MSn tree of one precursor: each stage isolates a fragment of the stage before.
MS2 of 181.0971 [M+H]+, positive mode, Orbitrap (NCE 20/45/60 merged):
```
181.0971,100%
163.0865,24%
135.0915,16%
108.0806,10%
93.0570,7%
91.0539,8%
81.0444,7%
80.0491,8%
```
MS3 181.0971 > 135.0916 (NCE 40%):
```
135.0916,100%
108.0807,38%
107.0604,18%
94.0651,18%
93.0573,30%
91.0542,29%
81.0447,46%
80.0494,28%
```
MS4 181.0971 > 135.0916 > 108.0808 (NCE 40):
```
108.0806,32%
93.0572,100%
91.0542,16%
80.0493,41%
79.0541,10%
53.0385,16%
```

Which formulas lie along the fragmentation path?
C9H13N2O2+ -(CH2O2)-> C8H11N2+ -(CHN)-> C7H10N+
FORMULA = C9H12N2O2
SMILES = O=C(O)c1n[nH]c2c1CCCCC2
